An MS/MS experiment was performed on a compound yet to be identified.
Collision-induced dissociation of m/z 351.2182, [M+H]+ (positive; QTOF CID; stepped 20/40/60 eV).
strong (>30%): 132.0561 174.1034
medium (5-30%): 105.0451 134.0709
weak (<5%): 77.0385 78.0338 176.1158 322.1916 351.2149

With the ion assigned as [M+H]+, the free molecule has mass 351.2182 - 1.0073 = 350.2109.
Mass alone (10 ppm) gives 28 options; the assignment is C21H26N4O, error +0.7 ppm, RDBE 11.
MS2 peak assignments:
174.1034 C10H12N3+, loss of C11H15NO
134.0709 C7H8N3+, loss of C14H19NO
132.0561 C7H6N3+, loss of C14H21NO
Suggested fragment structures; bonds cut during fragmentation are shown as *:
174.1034 *Cc1cnc2c(cnn2C(C)C)c1
134.0709 *Cc1cnc2c(cnn2*)c1
132.0561 *Cc1cnc2c(cnn2*)c1
Here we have {[(2S,3R)-2-phenyloxolan-3-yl]methyl}({[1-(propan-2-yl)-1H-pyrazolo[3,4-b]pyridin-5-yl]methyl})amine, C21H26N4O, whose SMILES is CC(C)n1ncc2cc(CNCC3CCOC3c3ccccc3)cnc21.
